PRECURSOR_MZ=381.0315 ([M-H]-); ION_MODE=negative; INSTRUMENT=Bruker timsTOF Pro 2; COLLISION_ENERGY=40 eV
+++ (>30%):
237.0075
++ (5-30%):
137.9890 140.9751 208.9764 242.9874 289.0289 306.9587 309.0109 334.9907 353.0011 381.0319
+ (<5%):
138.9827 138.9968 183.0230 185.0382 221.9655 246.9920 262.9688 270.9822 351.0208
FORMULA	C16H15ClN2O5S
SMILES	CCOC(=O)Cc1csc(NC(=O)c2cc(Cl)c3c(c2)OCCO3)n1
